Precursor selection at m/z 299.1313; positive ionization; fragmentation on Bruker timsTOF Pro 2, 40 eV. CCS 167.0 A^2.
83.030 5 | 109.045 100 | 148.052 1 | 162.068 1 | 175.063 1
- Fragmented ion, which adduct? [M+H]+
- Neutral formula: C16H15FN4O
- Resolved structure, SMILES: c1(F)ccc(CN(c2ncnc3onc(C)c23)C2CC2)cc1
